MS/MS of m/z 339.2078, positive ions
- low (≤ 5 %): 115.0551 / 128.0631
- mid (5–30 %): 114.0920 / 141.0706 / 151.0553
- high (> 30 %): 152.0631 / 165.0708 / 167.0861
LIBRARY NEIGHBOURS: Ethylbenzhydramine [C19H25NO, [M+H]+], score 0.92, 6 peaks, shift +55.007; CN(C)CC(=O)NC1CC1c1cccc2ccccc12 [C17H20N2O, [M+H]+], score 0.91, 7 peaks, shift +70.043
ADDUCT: [M+H]+
CANDIDATE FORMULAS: C16H29F3N2S (+0.5 ppm), C20H31ClO2 (-2.2 ppm), C21H26N2O2 (+3.2 ppm); 28 CHNOPSFCl formulas within 10 ppm
FORMULA: C21H26N2O2
FRAGMENTS: 167.0861 C13H11+, 165.0708 C13H9+, 114.0920 C6H12NO+
GROUPS: amide; alcohol; tertiary amine; benzene ring; pyrrolidine
NAME: N-(diphenylmethyl)-2-(4-hydroxy-2-methylpyrrolidin-1-yl)-N-methylacetamide
SMILES: CC1CC(O)CN1CC(=O)N(C)C(c1ccccc1)c1ccccc1
INSTRUMENT: Bruker timsTOF Pro 2
COLLISION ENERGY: 60 eV
CCS: 184.8
